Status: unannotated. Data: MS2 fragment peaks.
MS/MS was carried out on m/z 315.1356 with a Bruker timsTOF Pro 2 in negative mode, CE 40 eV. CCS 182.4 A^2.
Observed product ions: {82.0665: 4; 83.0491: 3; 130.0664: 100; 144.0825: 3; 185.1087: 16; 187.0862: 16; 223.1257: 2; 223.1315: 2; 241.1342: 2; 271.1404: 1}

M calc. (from [M-H]-): 315.1356 + 1.0073 = 316.1429 Da
46 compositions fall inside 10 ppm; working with C17H20N2O4 (+1.8 ppm; RDBE 9).
Subformula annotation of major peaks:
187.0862 C11H11N2O-, loss of C6H8O3
185.1087 C12H13N2-, loss of C5H6O4
130.0664 C9H8N-, loss of C8H11NO4
83.0491 C5H7O-, loss of C12H12N2O3
82.0665 C5H8N-, loss of C12H11NO4
Assign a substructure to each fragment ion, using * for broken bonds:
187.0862 *CN(*)C(=O)c1cccc2c1ccn2C
130.0664 *c1cccc2c1ccn2C
83.0491 *C1CCOCC1
Answer: C17H20N2O4, Cn1ccc2c(C(=O)N(CC(=O)O)C3CCOCC3)cccc21
